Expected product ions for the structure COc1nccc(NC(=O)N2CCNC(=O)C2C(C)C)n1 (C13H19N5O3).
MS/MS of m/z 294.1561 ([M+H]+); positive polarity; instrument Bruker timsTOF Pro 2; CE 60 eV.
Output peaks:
strong (>30%): 87.0560 108.0562 109.0402 126.0666 152.0461
medium (5-30%): 69.9936 70.0296 81.0456 82.0297 83.0247 93.0092 94.0404 95.0245 141.1024
weak (<5%): 66.0343 71.0609 84.0817 85.0404 98.0972 127.0505
CCS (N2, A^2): 170.5
